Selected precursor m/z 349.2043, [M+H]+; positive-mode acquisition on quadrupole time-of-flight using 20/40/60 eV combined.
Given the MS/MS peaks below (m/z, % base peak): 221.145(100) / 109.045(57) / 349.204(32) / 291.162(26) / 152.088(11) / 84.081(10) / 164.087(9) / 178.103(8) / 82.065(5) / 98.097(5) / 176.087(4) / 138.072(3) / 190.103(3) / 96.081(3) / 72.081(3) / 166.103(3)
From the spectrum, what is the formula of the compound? C18H25FN4O2
Which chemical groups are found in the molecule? methoxy; tertiary amine; benzene ring; aryl fluoride
Structural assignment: COC(C)c1noc(CN2CCCN(Cc3cccc(F)c3)CC2)n1
Identify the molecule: 1-[(3-fluorophenyl)methyl]-4-{[3-(1-methoxyethyl)-1,2,4-oxadiazol-5-yl]methyl}-1,4-diazepane
